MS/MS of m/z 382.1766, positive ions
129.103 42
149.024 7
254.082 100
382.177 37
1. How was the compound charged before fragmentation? [M+H]+
2. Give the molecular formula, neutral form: C21H23N3O4
3. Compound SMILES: NC(=O)C1CCCN(Cc2ccc(NC(=O)c3ccc(C(=O)O)cc3)cc2)C1
4. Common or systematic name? 4-({4-[(3-carbamoylpiperidin-1-yl)methyl]phenyl}carbamoyl)benzoic acid
5. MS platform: Bruker timsTOF Pro 2
6. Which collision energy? 20 eV
7. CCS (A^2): 205.2
